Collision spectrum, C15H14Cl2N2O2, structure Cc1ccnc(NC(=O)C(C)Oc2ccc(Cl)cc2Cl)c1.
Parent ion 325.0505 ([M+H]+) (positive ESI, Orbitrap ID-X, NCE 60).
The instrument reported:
{"ions": {"81.057": 5,"108.068": [100, "C6H8N2+"],"110.060": 4,"135.055": [7, "C7H7N2O+"],"135.091": [17, "C8H11N2+"],"149.071": [3, "C8H9N2O+"],"163.086": [3, "C9H11N2O+"],"164.094": [2, "C9H12N2O+"]}}
